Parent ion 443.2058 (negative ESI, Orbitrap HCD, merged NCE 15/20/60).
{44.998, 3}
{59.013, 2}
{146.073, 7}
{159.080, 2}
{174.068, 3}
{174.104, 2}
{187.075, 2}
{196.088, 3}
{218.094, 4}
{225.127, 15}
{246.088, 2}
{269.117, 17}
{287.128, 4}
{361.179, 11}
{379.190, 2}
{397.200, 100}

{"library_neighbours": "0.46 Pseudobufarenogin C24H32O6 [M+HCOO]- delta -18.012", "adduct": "[M+HCOO]-", "candidate_formulas": "C18H35ClO7 (+1.2 ppm), C20H26N6O3 (+2.4 ppm), C18H28F2N6S (+3.0 ppm), C11H31N10O2PS (-3.5 ppm), C24H30O5 (-4.3 ppm); 42 CHNOPSFCl formulas within 5 ppm", "formula": "C24H30O5", "smiles": "C12c3cccc(CCCC(=O)O)c3OC1CC(O)C2C=CC(O)C(C)CC#CC", "name": "beraprost"}
